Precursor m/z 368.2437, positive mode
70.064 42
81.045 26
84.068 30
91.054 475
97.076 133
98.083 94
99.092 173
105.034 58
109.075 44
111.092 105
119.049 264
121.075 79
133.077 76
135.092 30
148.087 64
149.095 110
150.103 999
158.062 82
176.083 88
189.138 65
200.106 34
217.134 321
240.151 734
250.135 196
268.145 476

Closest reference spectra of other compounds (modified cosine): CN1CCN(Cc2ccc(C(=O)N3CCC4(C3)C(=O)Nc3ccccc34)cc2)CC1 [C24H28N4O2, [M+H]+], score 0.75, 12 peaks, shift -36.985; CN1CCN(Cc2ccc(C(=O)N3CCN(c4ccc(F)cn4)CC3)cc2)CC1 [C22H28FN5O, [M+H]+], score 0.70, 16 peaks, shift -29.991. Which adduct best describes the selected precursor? [M+H]+. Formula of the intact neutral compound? C21H29N5O. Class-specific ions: 91.054 = benzyl/tropylium. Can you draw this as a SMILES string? CN1CCN(Cc2ccc(C(=O)N3CCCC(c4ccn[nH]4)C3)cc2)CC1. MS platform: Bruker timsTOF Pro 2. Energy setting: 40 eV. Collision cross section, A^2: 183.9.
